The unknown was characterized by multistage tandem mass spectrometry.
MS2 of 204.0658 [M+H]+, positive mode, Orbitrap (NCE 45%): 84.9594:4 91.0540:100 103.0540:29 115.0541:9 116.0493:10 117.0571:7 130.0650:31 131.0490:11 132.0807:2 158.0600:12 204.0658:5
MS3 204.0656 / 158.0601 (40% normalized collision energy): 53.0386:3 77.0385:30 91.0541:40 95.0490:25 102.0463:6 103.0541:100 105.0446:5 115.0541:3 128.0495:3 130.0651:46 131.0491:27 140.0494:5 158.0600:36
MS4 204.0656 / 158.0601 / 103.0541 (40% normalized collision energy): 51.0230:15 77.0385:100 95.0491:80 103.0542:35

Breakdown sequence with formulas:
C11H10NO3+, minus CH2O2 gives C10H8NO+, minus C2HNO gives C8H7+
What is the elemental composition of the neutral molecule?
C11H9NO3
SMILES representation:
O=C(O)c1ncc(Cc2ccccc2)o1
